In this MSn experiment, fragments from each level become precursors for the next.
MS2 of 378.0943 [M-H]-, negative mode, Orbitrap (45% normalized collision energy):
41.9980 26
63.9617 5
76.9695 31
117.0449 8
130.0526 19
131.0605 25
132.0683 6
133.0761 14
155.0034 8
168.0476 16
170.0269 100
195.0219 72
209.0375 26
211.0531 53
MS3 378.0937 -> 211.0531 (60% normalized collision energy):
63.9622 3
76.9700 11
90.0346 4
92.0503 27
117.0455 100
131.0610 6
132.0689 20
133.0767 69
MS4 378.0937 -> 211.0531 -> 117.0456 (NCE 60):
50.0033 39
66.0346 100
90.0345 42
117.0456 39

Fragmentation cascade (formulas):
C17H20N3O3S2- -(C8H9NOS)-> C9H11N2O2S-
{"formula": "C17H21N3O3S2", "smiles": "CCCc1cc(C(=O)NN=C(C)c2ccc(NS(C)(=O)=O)cc2)cs1", "name": "N-(4-{N-[(5-propyl-3-thienyl)carbonyl]ethanehydrazonoyl}phenyl)methanesulfonamide"}
